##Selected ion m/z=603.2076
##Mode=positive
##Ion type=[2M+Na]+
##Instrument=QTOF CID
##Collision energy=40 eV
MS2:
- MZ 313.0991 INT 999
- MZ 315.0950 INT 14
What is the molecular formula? C15H18N2O2S.
